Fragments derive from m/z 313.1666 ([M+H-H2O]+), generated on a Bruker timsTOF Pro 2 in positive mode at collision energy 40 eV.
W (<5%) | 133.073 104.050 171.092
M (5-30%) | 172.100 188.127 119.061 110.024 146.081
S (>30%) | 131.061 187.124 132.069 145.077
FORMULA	C17H22N4O3
SMILES	O(C)c1c(C2CCCN2C(=O)c2cc(C3CC3)on2)c(C)nn1C
